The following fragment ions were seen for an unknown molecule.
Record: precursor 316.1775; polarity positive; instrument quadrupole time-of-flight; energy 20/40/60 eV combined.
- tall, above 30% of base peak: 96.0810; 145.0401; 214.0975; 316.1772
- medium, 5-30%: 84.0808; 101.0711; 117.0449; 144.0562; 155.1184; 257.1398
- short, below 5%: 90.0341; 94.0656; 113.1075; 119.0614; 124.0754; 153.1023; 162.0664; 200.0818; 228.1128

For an [M+H]+ ion, the uncharged species has mass 316.1775 - 1.0073 = 315.1702 Da.
How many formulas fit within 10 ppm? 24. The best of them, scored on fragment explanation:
C8H23ClFN9O +1.3 ppm, 57%
C16H21N5O2 +2.2 ppm, 100%
C11H22ClN9 +4.9 ppm, 90%
C11H19F2N9 -9.3 ppm, 90%
C14H20F3N5 +10.0 ppm, 66%
The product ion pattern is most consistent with C16H21N5O2 (mass error +2.2 ppm, RDBE 9).
Explained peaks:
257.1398 C14H17N4O+, loss of C2H5NO
214.0975 C12H12N3O+, loss of C4H10N2O
155.1184 C8H15N2O+, loss of C8H7N3O
145.0401 C8H5N2O+, loss of C8H17N3O
144.0562 C8H6N3+, loss of C8H16N2O2
117.0449 C7H5N2+, loss of C9H17N3O2
101.0711 C4H9N2O+, loss of C12H13N3O
96.0810 C6H10N+, loss of C10H12N4O2
84.0808 C5H10N+, loss of C11H12N4O2; tetrahydropyridinium (piperidine type)
Candidate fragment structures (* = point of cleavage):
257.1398 *CN1CCC(NC(=O)c2cn3ccccc3n2)CC1
155.1184 *C1CCN(CC(=O)NC)CC1
145.0401 *C(=O)c1cn2ccccc2n1
117.0449 *c1cn2ccccc2n1
With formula C16H21N5O2, the structure that explains the spectrum is CNC(=O)CN1CCC(NC(=O)c2cn3ccccc3n2)CC1.
